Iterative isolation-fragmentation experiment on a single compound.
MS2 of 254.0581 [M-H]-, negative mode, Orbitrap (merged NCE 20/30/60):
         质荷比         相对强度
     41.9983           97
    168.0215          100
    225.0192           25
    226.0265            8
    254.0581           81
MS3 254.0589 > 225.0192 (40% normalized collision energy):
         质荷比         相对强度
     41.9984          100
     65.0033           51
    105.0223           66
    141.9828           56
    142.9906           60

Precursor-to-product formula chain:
C12H13ClNO3- -(C2H5)-> C10H8ClNO3-
- Deduce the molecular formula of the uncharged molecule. C12H14ClNO3
- Which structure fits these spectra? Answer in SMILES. Cc1cc(Cl)ccc1C(=O)NC(C)CC(=O)O
